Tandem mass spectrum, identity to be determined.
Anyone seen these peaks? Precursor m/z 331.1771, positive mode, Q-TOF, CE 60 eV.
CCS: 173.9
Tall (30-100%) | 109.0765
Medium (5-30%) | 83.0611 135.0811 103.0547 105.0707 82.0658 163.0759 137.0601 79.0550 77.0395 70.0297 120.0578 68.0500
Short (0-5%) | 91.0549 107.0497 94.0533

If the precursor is [M+H]+, then M = 331.1771 - 1.0073 = 330.1698 Da.
Candidates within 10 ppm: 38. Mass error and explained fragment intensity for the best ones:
C10H22N10OS -0.2 ppm, 100%
C14H23FN4O4 -1.5 ppm, 100%
C17H22N4O3 +1.9 ppm, 100%
Equal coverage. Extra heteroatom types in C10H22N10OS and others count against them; C17H22N4O3 stands (+1.9 ppm, RDBE 9).
Top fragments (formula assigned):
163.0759 C10H11O2+, loss of C7H12N4O
137.0601 C8H9O2+, loss of C9H14N4O
135.0811 C9H11O+, loss of C8H12N4O2
109.0765 C6H9N2+, loss of C11H14N2O3
105.0707 C8H9+, loss of C9H14N4O3
103.0547 C8H7+, loss of C9H16N4O3
83.0611 C4H7N2+, loss of C13H16N2O3
Substructures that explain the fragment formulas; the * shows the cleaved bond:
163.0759 *C1COc2cc(OC)ccc2C1
135.0811 *c1ccc2c(c1)OCC(*)C2
109.0765 *C(C)c1cnn(C)c1
83.0611 *c1cnn(C)c1
Identification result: 1-(7-methoxy-3,4-dihydro-2H-1-benzopyran-3-yl)-3-[1-(1-methyl-1H-pyrazol-4-yl)ethyl]urea (C17H22N4O3) with SMILES COc1ccc2c(c1)OCC(NC(=O)NC(C)c1cnn(C)c1)C2.
